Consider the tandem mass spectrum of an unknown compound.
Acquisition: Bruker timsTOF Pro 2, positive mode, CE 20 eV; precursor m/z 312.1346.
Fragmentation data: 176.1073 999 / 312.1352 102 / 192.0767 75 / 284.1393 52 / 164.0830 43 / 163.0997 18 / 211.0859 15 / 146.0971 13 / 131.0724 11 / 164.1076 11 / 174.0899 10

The [M+H]+ assignment implies a neutral mass of 312.1346 - 1.0073 = 311.1273 Da.
Accurate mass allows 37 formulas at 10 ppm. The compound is C17H17N3O3 (+1.1 ppm, 11 rings plus double bonds).
Interpreting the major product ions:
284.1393 C16H18N3O2+, loss of carbon monoxide (CO)
192.0767 C9H10N3O2+, loss of C8H8O
176.1073 C11H14NO+, loss of C6H4N2O2
164.0830 C8H10N3O+, loss of C9H8O2
Give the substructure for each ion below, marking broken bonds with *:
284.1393 *CN(Cc1nc(-c2ccoc2)no1)CC(*)c1ccccc1
176.1073 *CN1CCOC(c2ccccc2)C1
The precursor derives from 4-{[3-(furan-3-yl)-1,2,4-oxadiazol-5-yl]methyl}-2-phenylmorpholine (C17H17N3O3), SMILES c1ccc(C2CN(Cc3nc(-c4ccoc4)no3)CCO2)cc1.
